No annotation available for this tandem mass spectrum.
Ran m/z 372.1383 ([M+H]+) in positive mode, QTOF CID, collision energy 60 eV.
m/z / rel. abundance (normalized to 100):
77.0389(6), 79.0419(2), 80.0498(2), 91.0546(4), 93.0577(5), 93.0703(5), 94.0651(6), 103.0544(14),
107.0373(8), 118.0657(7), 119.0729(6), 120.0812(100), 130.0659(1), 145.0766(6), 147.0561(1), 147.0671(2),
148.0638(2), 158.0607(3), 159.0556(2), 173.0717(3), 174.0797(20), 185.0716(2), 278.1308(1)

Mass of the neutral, [M+H]+ basis: 372.1383 - 1.0073 = 371.1310 Da
Formula: C19H21N3O3S, +1.8 ppm, RDBE 11 (one of 96 candidates at 10 ppm).
Annotated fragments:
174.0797 C10H10N2O+, loss of C9H12NO2S
145.0766 C9H9N2+, loss of C10H13NO3S
120.0812 C8H10N+, loss of C11H12N2O3S
118.0657 C8H8N+, loss of C11H14N2O3S
103.0544 C8H7+, loss of C11H15N3O3S
94.0651 C6H8N+, loss of C13H14N2O3S
77.0389 C6H5+, loss of C13H17N3O3S; phenyl
The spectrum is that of N-(4-{1-[(2-cyclopropyl-1,3-benzoxazol-5-yl)amino]ethyl}phenyl)methanesulfonamide, C19H21N3O3S, SMILES CC(Nc1ccc2oc(C3CC3)nc2c1)c1ccc(NS(C)(=O)=O)cc1.
